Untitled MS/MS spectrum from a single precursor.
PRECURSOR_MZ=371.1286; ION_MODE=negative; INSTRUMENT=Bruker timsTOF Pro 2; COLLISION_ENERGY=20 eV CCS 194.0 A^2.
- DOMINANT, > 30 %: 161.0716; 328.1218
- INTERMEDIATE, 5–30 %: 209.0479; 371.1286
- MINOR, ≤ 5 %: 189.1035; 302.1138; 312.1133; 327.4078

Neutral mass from [M-H]-: 371.1286 + 1.0073 = 372.1359 Da.
The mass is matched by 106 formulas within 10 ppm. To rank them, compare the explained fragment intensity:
C14H18F2N6O4 +0.3 ppm, 97%
C18H21N4O3P +2.0 ppm, 97%
C19H21ClN4O2 +1.5 ppm, 95%
C14H18F2N6O4 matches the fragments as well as C19H21ClN4O2; still, the formula is C19H21ClN4O2 (+1.5 ppm, RDBE 11).
Main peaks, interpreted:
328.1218 C18H19ClN3O-, loss of isocyanic acid (CHNO)
209.0479 C10H10ClN2O-, loss of C9H10N2O
189.1035 C11H13N2O-, loss of C8H7ClN2O
161.0716 C9H9N2O-, loss of C10H11ClN2O
Portions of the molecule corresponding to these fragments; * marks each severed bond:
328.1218 *CCN(C(=O)Cc1n[nH]c2c1CCCC2)C(*)c1ccccc1Cl
209.0479 *N1CCNC(=O)C1c1ccccc1Cl
161.0716 *C(=O)Cc1n[nH]c2c1CCCC2
We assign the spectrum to 3-(2-chlorophenyl)-4-[2-(4,5,6,7-tetrahydro-1H-indazol-3-yl)acetyl]piperazin-2-one, formula C19H21ClN4O2, SMILES c1cccc(Cl)c1C1C(=O)NCCN1C(=O)Cc1n[nH]c2c1CCCC2.
